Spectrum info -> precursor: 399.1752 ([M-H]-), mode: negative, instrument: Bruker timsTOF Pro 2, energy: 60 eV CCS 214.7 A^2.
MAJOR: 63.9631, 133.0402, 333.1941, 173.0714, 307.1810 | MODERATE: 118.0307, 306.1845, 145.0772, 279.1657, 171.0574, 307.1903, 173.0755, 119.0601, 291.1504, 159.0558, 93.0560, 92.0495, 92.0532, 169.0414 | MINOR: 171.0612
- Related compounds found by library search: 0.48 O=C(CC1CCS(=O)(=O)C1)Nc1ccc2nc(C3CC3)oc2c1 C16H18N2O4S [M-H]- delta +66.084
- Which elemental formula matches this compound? C22H28N2O3S
- Formula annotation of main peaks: 333.1941 C22H25N2O-; 133.0402 C7H5N2O-; 63.9631 O2S-
- The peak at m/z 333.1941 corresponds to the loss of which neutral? H2O2S
- Library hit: N-[4-(1,1-dioxo-1lambda6,2-thiazolidin-2-yl)phenyl]-2,4-bis(propan-2-yl)benzamide
- Which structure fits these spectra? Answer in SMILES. CC(C)c1ccc(C(=O)Nc2ccc(N3CCCS3(=O)=O)cc2)c(C(C)C)c1
